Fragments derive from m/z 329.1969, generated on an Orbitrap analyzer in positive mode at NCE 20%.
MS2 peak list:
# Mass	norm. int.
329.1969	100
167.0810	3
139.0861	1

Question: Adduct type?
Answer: [M+H]+
Question: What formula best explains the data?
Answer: C18H24N4O2
Question: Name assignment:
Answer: 2-[2-(4-phenyl-1-piperazinyl)ethyl]tetrahydro-1H-pyrrolo[1,2-c]imidazole-1,3(2H)-dione
Question: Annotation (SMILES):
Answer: O=C1C2CCCN2C(=O)N1CCN1CCN(c2ccccc2)CC1
